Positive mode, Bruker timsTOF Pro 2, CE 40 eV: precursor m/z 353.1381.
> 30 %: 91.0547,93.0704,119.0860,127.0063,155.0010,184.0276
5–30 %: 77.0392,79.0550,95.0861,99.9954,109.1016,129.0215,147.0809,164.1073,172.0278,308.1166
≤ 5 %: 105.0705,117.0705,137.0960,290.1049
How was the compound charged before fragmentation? [M+H]+. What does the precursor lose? CH3NO (formamide (or NH3 + CO)) to 308.1166. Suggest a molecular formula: C16H21ClN4O3. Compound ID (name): (2R,5S)-5-[1-(5-chloro-2-methylpyrimidine-4-carbonyl)piperidin-4-yl]oxolane-2-carboxamide. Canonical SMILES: Cc1ncc(Cl)c(C(=O)N2CCC(C3CCC(C(N)=O)O3)CC2)n1.
